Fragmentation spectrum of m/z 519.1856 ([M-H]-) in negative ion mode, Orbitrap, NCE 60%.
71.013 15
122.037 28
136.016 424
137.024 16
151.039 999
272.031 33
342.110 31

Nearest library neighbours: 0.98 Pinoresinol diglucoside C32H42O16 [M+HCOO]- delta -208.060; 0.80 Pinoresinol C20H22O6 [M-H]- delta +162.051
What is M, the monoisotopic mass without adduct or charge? 520.1945
Formulas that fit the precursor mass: C20H28ClF3N8O3 (+0.7 ppm), C23H36Cl2FN4O2P (-1.6 ppm), C20H36ClF3N4O2S2 (+1.6 ppm), C26H32O11 (-3.0 ppm), C23H35ClF2N4OS2 (+3.8 ppm); 217 CHNOPSFCl formulas within 5 ppm
Proposed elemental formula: C26H32O11
Fragment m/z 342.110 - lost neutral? C7H13O5
List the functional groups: phenol; alcohol; methoxy; glycoside; benzene ring
What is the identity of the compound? Epipinoresinol-4'-O-|A-D-glucoside
Structure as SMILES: O1CC2C(c3ccc(O)c(OC)c3)OCC2C1c1ccc(OC2OC(CO)C(O)C(O)C2O)c(OC)c1
Which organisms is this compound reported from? Cistanche tubulosa, Cistanche phelypaea, Balanophora japonica, among others
